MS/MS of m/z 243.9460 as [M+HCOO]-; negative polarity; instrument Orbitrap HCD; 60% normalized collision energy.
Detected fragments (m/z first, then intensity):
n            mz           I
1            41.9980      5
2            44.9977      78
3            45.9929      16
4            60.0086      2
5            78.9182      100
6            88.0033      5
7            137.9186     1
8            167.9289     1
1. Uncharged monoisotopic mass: 198.9480
2. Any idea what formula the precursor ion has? C4H7BrNO6-
3. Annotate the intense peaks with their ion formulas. 88.0033 C2H2NO3-; 78.9182 Br-; 45.9929 NO2-
4. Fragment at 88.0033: C2H2NO3-
5. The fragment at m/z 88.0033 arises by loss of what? C2H5BrO3
6. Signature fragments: 78.9182 = bromide
7. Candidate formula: C3H6BrNO4
8. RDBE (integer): 1
9. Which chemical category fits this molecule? Organic 1,3-dipolar compounds > Allyl-type 1,3-dipolar organic compounds > Organic nitro compounds
10. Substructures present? alcohol, nitro
11. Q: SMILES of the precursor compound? O=[N+]([O-])C(Br)(CO)CO
12. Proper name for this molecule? bronopol
